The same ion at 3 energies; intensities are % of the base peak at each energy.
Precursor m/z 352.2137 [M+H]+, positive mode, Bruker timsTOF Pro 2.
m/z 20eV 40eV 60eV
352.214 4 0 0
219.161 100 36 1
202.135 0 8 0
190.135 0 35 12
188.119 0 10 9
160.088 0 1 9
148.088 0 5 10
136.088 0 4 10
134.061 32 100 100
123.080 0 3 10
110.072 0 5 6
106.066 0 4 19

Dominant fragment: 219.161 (C12H19N4+) at low energy, 134.061 (C8H8NO+) at high energy.
formula	C20H25N5O
smiles	Cc1cnccc1CC(=O)N1CC(c2nc(C3CC3)n[nH]2)C(C2CC2)C1
